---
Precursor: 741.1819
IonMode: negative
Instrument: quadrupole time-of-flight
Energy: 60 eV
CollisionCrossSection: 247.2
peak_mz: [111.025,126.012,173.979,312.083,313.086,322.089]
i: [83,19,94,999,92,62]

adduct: [2M-H]-
formula: C15H18FN3O5S
smiles: c1(OCC(=O)O)ccc(S(=O)(=O)Nc2cc(C)n(C(C)C)n2)cc1F
